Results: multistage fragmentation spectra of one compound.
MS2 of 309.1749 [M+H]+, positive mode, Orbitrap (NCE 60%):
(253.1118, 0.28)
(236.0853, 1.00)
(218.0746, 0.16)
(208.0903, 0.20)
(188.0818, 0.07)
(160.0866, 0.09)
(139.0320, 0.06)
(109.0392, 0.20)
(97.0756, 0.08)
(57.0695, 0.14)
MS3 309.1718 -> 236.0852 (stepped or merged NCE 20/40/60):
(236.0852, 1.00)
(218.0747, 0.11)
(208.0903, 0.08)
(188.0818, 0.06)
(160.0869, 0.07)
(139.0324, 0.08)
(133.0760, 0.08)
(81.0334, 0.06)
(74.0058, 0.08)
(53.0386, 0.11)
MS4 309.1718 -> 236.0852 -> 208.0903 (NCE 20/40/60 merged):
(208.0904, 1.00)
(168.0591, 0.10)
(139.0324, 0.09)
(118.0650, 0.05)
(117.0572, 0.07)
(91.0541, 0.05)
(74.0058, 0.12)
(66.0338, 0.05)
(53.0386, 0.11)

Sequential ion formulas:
C15H25N4OS+ -(C4H11N)-> C11H14N3OS+ -(CO)-> C10H14N3S+
Formula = C15H24N4OS
Smiles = CSc1nc(C)cc(N2CCC(C(=O)NC(C)(C)C)C2)n1
